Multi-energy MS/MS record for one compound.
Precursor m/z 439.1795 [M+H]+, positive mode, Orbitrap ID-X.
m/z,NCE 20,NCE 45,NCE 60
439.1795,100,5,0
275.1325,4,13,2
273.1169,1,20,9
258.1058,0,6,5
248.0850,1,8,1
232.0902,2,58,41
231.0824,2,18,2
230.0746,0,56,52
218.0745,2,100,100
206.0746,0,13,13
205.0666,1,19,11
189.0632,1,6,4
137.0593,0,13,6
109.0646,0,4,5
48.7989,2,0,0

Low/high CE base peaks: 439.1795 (C23H27N4O3S+) / 218.0745 (C11H12N3S+).
Which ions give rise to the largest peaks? 275.1325 C14H19N4S+, 273.1169 C14H17N4S+, 232.0902 C12H14N3S+, 230.0746 C12H12N3S+, 218.0745 C11H12N3S+, 206.0746 C10H12N3S+, 205.0666 C10H11N3S+, 137.0593 C8H9O2+. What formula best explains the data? C23H26N4O3S. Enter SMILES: C1CN(c2ccc(-c3nc(C)c(C)s3)cn2)CCN1C(=O)COc1ccc(OC)cc1. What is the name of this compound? 1-{4-[5-(4,5-DIMETHYL-1,3-THIAZOL-2-YL)PYRIDIN-2-YL]PIPERAZIN-1-YL}-2-(4-METHOXYPHENOXY)ETHAN-1-ONE.
